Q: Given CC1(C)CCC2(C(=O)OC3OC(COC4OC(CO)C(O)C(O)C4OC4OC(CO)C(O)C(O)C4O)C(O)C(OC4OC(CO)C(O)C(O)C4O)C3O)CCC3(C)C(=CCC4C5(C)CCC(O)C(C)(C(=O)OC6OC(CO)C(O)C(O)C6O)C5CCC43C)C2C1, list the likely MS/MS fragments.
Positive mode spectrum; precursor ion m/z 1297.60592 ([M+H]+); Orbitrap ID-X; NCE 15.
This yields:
# over 30%
325.11273 [C12H21O10+]
# 5 to 30%
441.33505	289.09168 [C12H17O8+]	163.05946 [C6H11O5+]	145.04913 [C6H9O4+]
